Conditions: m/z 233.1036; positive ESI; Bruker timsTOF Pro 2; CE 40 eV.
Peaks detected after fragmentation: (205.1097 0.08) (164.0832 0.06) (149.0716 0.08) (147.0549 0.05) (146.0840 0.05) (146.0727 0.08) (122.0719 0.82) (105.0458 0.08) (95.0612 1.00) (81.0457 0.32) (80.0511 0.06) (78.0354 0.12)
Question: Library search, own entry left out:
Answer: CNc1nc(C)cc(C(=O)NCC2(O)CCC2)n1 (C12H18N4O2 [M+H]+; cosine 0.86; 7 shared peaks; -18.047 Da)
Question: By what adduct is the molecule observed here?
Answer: [M+H-NH3]+
Question: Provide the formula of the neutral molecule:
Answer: C11H15N5O2
Question: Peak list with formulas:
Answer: 122.0719 C6H8N3+, 95.0612 C5H7N2+, 81.0457 C4H5N2+
Question: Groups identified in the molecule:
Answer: amide, pyrimidine
Question: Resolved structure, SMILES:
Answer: C(=O)(NC1(C(N)=O)CC1)c1cc(C)nc(NC)n1
Question: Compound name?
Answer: N-(1-carbamoylcyclopropyl)-6-methyl-2-(methylamino)pyrimidine-4-carboxamide
